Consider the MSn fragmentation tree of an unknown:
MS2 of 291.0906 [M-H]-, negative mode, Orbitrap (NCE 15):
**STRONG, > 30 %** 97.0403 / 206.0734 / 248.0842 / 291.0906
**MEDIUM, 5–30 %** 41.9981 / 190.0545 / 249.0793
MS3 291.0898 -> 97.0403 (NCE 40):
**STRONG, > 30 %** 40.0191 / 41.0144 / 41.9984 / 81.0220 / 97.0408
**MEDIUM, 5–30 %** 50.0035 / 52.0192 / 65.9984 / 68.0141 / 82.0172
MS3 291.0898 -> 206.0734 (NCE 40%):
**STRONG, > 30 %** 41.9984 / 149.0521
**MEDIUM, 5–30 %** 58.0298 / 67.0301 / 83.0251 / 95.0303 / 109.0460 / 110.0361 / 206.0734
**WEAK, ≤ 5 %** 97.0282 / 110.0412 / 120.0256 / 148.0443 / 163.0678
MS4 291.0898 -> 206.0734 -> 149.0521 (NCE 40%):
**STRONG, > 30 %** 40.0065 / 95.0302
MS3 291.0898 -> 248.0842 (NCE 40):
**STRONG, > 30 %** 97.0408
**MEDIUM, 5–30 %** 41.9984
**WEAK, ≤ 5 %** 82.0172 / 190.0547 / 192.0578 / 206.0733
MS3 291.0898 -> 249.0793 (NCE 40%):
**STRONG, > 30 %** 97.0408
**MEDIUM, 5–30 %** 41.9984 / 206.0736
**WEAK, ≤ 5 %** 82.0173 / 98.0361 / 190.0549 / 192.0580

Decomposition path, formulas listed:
C13H12FN4O3- -(C9H7FN2O2)-> C4H5N2O-
C13H12FN4O3- -(C3H3NO2)-> C10H9FN3O- -(C2H3NO)-> C8H6FN2-
C13H12FN4O3- -(CHNO)-> C12H11FN3O2-
C13H12FN4O3- -(C2H2O)-> C11H10FN4O2-
What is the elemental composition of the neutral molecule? C13H13FN4O3. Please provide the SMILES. Cc1cc(NC(=O)CNc2ccc(F)c(C(N)=O)c2)no1.
